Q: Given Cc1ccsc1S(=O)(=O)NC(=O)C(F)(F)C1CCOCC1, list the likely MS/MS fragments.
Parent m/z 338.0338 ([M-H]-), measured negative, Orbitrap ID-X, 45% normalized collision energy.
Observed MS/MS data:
41.9979  100, 97.0109  39, 102.9479  46, 113.0059  7, 128.0509  10, 138.0009  14, 158.0614  10, 160.9726  20, 175.9835  49, 178.0675  25, 338.0330  89
